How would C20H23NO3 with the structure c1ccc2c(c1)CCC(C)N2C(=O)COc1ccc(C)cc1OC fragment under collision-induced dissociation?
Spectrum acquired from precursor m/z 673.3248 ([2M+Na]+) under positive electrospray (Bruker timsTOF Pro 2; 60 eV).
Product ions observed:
146.097 (5) = C10H12N+, 147.104 (3) = C10H13N+, 160.050 (24) = C8H9NaO2+, 160.113 (6) = C11H14N+, 168.079 (9) = C10H11NNa+, 188.107 (7) = C12H14NO+, 189.115 (5) = C12H15NO+, 201.053 (7) = C10H10NaO3+, 210.089 (7) = C12H13NNaO+, 348.157 (100) = C20H23NNaO3+
